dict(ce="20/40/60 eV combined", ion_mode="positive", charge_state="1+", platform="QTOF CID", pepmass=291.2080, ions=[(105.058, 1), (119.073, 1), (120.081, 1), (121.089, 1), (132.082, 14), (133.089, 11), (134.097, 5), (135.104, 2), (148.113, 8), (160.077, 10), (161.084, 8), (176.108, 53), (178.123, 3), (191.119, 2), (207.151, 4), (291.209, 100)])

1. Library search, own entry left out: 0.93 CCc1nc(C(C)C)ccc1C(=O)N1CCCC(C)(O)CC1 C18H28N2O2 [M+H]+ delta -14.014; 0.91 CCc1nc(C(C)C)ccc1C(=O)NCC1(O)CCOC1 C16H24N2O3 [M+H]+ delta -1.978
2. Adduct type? [M+H]+
3. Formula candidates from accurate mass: C16H31ClO2 (-1.8 ppm), C17H26N2O2 (+4.5 ppm), C12H24F2N6 (-8.0 ppm), C22H26 (-9.4 ppm), C10H23FN8O (+9.8 ppm); 10 CHNOPSFCl formulas within 10 ppm
4. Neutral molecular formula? C17H26N2O2
5. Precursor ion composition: C17H27N2O2+
6. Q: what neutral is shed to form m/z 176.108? C6H13NO
7. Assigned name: 2-ethyl-N-{[1-(hydroxymethyl)cyclopropyl]methyl}-N-methyl-6-(propan-2-yl)pyridine-3-carboxamide
8. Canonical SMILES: CCc1nc(C(C)C)ccc1C(=O)N(C)CC1(CO)CC1
